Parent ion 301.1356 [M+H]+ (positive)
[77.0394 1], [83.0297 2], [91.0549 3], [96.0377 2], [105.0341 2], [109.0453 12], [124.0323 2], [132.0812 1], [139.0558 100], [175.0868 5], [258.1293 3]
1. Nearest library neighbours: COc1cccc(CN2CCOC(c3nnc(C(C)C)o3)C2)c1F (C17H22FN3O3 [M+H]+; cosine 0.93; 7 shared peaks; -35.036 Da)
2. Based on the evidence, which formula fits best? C17H17FN2O2
3. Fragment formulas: 258.1293 C16H17FNO+; 175.0868 C10H11N2O+; 139.0558 C8H8FO+; 109.0453 C7H6F+
4. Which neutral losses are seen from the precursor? CHNO (isocyanic acid) to 258.1293
5. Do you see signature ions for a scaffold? 109.0453 = fluorobenzyl
6. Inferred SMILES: COc1cccc(CNc2ccc3c(c2)C(=O)NCC3)c1F
7. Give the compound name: 7-{[(2-fluoro-3-methoxyphenyl)methyl]amino}-1,2,3,4-tetrahydroisoquinolin-1-one
8. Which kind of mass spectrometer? Bruker timsTOF Pro 2
9. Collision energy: 40 eV
10. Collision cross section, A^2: 167.2
